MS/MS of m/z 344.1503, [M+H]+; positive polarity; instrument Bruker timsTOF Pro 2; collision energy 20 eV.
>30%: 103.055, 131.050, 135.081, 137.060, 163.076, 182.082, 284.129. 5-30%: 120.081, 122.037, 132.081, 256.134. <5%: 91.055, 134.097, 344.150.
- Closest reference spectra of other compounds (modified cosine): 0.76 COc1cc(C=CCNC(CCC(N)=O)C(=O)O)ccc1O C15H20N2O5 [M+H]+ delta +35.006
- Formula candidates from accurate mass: C16H22FNO6 (-0.3 ppm), C12H21N7O3S (+1.1 ppm), C12H19ClFN9 (-1.7 ppm), C19H21NO5 (+3.1 ppm); 49 CHNOPSFCl formulas within 10 ppm
- Formula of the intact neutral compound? C19H21NO5
- Assign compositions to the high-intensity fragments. 182.082 C9H12NO3+, 163.076 C10H11O2+, 137.060 C8H9O2+
- Structure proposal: COC(=O)C(C)(NC(=O)COc1ccccc1OC)c1ccccc1
